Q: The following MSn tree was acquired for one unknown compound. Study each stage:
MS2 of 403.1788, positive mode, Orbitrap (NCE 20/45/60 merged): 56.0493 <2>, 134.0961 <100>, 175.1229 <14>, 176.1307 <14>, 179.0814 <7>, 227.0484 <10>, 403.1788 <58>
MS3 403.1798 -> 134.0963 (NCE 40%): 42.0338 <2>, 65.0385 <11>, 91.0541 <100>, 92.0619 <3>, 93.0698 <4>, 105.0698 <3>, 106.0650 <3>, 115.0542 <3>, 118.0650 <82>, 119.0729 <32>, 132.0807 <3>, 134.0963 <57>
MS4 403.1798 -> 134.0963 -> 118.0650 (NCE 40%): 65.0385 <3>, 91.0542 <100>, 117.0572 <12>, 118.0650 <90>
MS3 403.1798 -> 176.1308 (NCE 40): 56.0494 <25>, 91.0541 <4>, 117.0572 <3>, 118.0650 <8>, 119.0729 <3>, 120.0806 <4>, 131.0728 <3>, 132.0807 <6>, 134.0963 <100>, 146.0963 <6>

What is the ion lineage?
C20H27N4O3S+ -(C11H15N3O3S)-> C9H12N+ -(CH4)-> C8H8N+
C20H27N4O3S+ -(C9H11N2O3S)-> C11H16N2+
Adduct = [M+H]+
Formula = C20H26N4O3S
Smiles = C1CN(C)C(=O)c2cc(S(=O)(=O)N3CCN(c4ccccc4C)CC3)cn2C1
Name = 2-METHYL-8-{[4-(2-METHYLPHENYL)PIPERAZIN-1-YL]SULFONYL}-1H,2H,3H,4H,5H-PYRROLO[1,2-A][1,4]DIAZEPIN-1-ONE
